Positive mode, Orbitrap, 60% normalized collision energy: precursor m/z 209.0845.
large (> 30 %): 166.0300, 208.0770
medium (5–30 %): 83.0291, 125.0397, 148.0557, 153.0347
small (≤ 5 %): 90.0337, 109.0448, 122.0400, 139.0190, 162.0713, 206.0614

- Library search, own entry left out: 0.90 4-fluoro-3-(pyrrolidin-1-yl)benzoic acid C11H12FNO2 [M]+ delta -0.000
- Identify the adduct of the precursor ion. [M]+
- Formula: C11H12FNO2
- Elemental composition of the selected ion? C11H12FNO2+
- Propose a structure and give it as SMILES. O=C(O)c1ccc(N2CCCC2)c(F)c1
- Best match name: 3-fluoro-4-pyrrolidinobenzoic acid
